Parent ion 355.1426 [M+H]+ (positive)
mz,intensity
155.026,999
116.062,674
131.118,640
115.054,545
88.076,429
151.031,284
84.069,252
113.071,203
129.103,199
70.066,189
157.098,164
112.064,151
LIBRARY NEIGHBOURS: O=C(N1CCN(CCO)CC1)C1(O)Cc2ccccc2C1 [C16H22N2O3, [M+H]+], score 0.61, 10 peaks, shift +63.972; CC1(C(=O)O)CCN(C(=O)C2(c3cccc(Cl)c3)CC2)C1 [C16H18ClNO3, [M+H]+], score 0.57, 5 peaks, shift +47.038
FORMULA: C17H23ClN2O4
FRAGMENTS: 155.026 C8H8ClO+, 131.118 C6H15N2O+, 116.062 C9H8+
SMILES: CC(CC(=O)N1CCN(CCO)CC1)(C(=O)O)c1ccc(Cl)cc1
INSTRUMENT: Bruker timsTOF Pro 2
COLLISION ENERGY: 60 eV
CCS: 184.3
